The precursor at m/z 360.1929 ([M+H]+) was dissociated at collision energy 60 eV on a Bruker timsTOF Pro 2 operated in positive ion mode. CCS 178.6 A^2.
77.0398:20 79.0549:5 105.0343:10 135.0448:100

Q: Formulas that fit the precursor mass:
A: C19H25N3O4 (+3.1 ppm), C15H29F3NO3P (+5.3 ppm), C14H31F2N3OS2 (-5.7 ppm), C16H26F5NO2 (-7.6 ppm), C16H27ClFN5O (-8.9 ppm); 50 CHNOPSFCl formulas within 10 ppm
Q: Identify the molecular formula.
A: C19H25N3O4
Q: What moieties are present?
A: alcohol; tertiary amine; benzene ring; piperidine; pyrazole
Q: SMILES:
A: OC(COCc1ccc2c(c1)OCO2)CN1CCC(c2ccn[nH]2)CC1
Q: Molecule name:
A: 1-[(1,3-dioxaindan-5-yl)methoxy]-3-[4-(1H-pyrazol-5-yl)piperidin-1-yl]propan-2-ol
